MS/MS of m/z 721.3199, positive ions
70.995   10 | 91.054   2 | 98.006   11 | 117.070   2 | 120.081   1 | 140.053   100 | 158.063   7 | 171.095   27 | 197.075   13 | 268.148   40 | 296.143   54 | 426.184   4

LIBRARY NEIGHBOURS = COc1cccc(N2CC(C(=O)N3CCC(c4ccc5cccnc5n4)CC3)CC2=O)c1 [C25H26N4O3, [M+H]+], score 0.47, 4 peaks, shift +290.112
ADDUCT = [M+H]+
NEUTRAL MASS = 720.3128
FORMULA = C37H48N6O5S2
PRECURSOR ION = C37H49N6O5S2+
FRAGMENTS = 426.184 C23H28N3O3S+, 296.143 C14H22N3O2S+, 268.148 C13H22N3OS+, 197.075 C9H13N2OS+, 171.095 C8H15N2S+, 140.053 C7H10NS+, 98.006 C4H4NS+
NAME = ritonavir
SMILES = CC(C)c1nc(CN(C)C(=O)NC(C(=O)NC(Cc2ccccc2)CC(O)C(Cc2ccccc2)NC(=O)OCc2cncs2)C(C)C)cs1
INSTRUMENT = Orbitrap ID-X
COLLISION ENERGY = NCE 15/20/60 merged
